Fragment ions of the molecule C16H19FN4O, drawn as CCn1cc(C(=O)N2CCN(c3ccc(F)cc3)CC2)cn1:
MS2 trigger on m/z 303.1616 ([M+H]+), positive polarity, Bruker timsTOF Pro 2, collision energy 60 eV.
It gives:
major [30-100%] at m/z 95.0244.
moderate [5-30%] at m/z 123.0556.
CCS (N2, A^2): 176.1
